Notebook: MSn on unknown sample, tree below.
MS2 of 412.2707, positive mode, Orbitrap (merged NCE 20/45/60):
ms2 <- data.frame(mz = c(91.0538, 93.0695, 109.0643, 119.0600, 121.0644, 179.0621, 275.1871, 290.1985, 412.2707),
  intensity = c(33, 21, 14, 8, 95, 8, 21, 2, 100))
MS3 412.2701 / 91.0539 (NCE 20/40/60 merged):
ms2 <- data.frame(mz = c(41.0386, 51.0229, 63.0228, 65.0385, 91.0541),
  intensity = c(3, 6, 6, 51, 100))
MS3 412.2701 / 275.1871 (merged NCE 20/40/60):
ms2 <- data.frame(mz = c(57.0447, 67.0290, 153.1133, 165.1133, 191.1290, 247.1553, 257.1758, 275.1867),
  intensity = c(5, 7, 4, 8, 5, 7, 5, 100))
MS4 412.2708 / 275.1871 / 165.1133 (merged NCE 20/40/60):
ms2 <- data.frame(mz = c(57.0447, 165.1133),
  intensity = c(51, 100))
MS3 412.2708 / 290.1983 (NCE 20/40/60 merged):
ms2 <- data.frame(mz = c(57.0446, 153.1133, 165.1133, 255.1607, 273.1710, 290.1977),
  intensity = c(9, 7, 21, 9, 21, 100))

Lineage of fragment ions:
C23H34N5O2+, minus C16H27N5O2 gives C7H7+
C23H34N5O2+, minus C8H11NO gives C15H23N4O+, minus C7H10O gives C8H13N4+
C23H34N5O2+, minus C8H10O gives C15H24N5O+
{"adduct": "[M+H]+", "formula": "C23H33N5O2", "smiles": "CCCNc1cc(N2CCC(CCC(=O)NCc3ccccc3OC)CC2)ncn1", "name": "N-[(2-METHOXYPHENYL)METHYL]-3-{1-[6-(PROPYLAMINO)PYRIMIDIN-4-YL]PIPERIDIN-4-YL}PROPANAMIDE"}
